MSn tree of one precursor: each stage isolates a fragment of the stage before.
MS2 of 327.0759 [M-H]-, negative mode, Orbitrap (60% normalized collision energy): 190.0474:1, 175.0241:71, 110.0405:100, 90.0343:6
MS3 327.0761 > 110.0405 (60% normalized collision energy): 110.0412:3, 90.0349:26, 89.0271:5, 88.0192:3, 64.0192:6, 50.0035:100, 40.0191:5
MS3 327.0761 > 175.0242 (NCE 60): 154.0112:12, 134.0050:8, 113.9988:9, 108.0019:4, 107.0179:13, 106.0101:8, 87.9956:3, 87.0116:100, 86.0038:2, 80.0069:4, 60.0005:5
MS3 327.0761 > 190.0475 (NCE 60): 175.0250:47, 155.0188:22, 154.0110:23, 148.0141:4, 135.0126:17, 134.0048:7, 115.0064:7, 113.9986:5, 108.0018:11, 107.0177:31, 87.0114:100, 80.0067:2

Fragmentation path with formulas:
C15H11F4N2O2- -(C9H6F3NO2)-> C6H5FN-
FORMULA: C15H12F4N2O2
SMILES: COc1ccc(C(F)(F)F)cc1NC(=O)Nc1ccccc1F
